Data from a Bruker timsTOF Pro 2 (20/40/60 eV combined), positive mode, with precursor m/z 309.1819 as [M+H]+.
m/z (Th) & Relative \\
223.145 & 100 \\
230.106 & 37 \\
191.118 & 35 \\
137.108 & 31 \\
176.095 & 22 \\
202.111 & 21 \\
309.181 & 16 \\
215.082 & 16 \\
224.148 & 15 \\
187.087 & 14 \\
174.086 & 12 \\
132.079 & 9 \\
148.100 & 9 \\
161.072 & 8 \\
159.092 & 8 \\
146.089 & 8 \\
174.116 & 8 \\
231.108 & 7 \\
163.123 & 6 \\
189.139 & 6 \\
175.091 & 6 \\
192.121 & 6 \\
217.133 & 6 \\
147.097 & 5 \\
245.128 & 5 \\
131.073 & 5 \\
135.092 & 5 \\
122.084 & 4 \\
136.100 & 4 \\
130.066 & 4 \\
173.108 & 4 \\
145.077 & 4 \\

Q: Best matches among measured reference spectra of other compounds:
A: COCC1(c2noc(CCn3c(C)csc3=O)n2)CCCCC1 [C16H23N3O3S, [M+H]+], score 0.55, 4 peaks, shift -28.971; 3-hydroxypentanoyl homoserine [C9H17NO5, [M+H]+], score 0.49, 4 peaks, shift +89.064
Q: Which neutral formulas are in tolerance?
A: C16H24N2O4 (+3.3 ppm), C14H26F2N2OS (+4.0 ppm), C9H21FN8O3 (+8.3 ppm), C11H22F2N6O2 (-8.5 ppm), C21H24O2 (-9.8 ppm); 23 CHNOPSFCl formulas within 10 ppm
Q: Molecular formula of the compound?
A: C16H24N2O4
Q: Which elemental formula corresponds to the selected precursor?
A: C16H25N2O4+
Q: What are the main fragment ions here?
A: 230.106 C13H14N2O2+, 223.145 C12H19N2O2+, 191.118 C11H15N2O+, 176.095 C10H12N2O+, 137.108 C8H13N2+
Q: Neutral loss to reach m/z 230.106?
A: C3H11O2
Q: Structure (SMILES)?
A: COC(C)C(=O)Nc1cc(C)c(NC(=O)C(C)OC)cc1C
